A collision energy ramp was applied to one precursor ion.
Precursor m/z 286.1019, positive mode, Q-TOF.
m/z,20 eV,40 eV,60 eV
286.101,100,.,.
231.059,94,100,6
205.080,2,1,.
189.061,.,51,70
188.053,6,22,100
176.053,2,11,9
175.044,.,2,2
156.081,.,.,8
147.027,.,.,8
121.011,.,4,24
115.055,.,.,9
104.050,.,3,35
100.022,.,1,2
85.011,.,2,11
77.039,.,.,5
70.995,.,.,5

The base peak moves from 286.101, C15H16N3OS+, at the lowest energy to 188.053, C11H10NS+, at the highest.
Selected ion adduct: [M+H]+
Product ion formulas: 231.059 C12H11N2OS+, 189.061 C11H11NS+, 188.053 C11H10NS+, 176.053 C10H10NS+
What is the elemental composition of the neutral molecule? C15H15N3OS
Structural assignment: C#CCNC(=O)NCc1sc(-c2ccccc2)nc1C
